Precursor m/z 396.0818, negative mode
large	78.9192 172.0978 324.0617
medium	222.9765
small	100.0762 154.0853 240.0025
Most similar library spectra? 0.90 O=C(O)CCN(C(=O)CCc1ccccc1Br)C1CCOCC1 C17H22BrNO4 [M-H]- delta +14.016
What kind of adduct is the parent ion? [M-H]-
Mass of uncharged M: 397.0889
State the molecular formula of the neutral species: C18H24BrNO4
Proposed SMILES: Cc1cc(CCC(=O)N(CCC(=O)O)C2CCOCC2)ccc1Br
Instrument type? Bruker timsTOF Pro 2
Collision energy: 40 eV
CCS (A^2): 190.4
